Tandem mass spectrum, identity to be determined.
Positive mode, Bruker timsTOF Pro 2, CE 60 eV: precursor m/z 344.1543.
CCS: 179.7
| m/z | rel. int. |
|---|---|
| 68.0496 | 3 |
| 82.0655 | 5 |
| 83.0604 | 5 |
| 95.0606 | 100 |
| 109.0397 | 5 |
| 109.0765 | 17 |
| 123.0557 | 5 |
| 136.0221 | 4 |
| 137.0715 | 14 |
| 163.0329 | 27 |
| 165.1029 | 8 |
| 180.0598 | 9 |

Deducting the [M+H]+ adduct from the precursor gives 344.1543 - 1.0073 = 343.1470 Da.
50 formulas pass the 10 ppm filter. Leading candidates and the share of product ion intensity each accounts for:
C17H21N5OS +1.0 ppm, 100%
C14H22FN5O2S -2.3 ppm, 100%
C15H26N3O2PS -3.8 ppm, 100%
Candidate C17H21N5OS preferred (+1.0 ppm, RDBE 10); candidates such as C14H22FN5O2S achieve the same coverage only with more heteroatom kinds.
Can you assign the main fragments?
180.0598 C8H10N3S+, loss of C9H12N2O
165.1029 C9H13N2O+, loss of C8H9N3S
163.0329 C8H7N2S+, loss of C9H15N3O
137.0715 C7H9N2O+, loss of C10H13N3S
123.0557 C6H7N2O+, loss of C11H15N3S
109.0765 C6H9N2+, loss of C11H13N3OS
109.0397 C5H5N2O+, loss of C12H17N3S
95.0606 C5H7N2+, loss of C12H15N3OS
82.0655 C5H8N+, loss of C12H14N4OS
Fragment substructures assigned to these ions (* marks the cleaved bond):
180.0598 *Nc1nc(C)nc2scc(C)c12
165.1029 *C1CCCOC1c1cnn(C)c1
163.0329 *c1nc(C)nc2scc(C)c12
137.0715 *CCOC(*)c1cnn(C)c1
Identified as c1sc2nc(C)nc(NC3CCCOC3c3cnn(C)c3)c2c1C (molecular formula C17H21N5OS).
